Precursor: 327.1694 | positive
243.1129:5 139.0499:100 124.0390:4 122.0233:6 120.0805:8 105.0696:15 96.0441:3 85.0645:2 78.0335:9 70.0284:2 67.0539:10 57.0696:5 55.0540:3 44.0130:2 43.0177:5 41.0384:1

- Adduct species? [M+H]+
- Candidate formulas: C13H23N6O2P (+0.3 ppm), C14H31ClN2S2 (+1.2 ppm), C9H20F2N8O3 (-1.6 ppm), C19H22N2O3 (-2.8 ppm); 19 CHNOPSFCl formulas within 5 ppm
- Assigned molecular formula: C19H22N2O3
- Fragment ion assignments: 139.0499 C6H7N2O2+, 105.0696 C8H9+, 67.0539 C5H7+
- Which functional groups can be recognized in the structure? amide; benzene ring; pyridine
- Report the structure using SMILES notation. CC(NC(=O)c1ccc(OC2CCOCC2)nc1)c1ccccc1
- State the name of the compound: 6-(oxan-4-yloxy)-N-(1-phenylethyl)pyridine-3-carboxamide
- Instrument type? Orbitrap ID-X
- Collision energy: NCE 60
